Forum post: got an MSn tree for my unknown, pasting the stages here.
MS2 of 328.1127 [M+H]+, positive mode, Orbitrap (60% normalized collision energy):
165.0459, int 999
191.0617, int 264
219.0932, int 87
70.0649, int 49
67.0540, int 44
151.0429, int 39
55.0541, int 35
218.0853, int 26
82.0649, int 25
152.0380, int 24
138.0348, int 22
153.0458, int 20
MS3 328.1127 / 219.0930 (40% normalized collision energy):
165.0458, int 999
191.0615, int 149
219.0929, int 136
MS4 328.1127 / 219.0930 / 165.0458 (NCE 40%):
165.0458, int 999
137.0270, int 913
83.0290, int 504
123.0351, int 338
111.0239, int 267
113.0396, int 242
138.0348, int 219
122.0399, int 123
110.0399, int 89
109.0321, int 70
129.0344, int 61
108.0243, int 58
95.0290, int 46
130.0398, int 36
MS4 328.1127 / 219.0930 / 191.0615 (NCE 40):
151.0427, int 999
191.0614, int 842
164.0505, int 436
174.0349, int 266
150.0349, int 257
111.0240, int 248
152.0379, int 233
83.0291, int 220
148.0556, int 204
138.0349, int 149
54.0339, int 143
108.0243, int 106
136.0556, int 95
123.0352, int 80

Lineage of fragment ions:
C14H19FN3O3S+, minus C2H7NO2S gives C12H12FN2O+, minus C4H6 gives C8H6FN2O+
C14H19FN3O3S+, minus C2H7NO2S gives C12H12FN2O+, minus C2H4 gives C10H8FN2O+
Formula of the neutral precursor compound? C14H18FN3O3S
Give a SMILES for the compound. CN(C1CCN(c2nc3ccc(F)cc3o2)CC1)S(C)(=O)=O
